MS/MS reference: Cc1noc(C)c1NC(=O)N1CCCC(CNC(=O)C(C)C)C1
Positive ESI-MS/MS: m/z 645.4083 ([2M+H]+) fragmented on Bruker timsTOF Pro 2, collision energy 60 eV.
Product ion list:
    98.097 <0.04> C6H12N+
    141.103 <1.00> C7H13N2O+
    185.167 <0.16> C10H21N2O+
    211.145 <0.37> C11H19N2O2+
CCS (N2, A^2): 254.8
